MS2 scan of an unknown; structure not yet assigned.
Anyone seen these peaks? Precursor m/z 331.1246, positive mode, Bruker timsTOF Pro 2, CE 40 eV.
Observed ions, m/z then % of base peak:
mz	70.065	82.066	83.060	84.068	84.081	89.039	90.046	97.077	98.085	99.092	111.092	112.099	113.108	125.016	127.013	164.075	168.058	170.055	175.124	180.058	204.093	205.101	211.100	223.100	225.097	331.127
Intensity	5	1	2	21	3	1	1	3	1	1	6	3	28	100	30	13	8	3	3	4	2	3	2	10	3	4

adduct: [M+H]+
formula: C15H23ClN2O2S
smiles: CCS(=O)(=O)CCN1CCN(Cc2ccccc2Cl)CC1
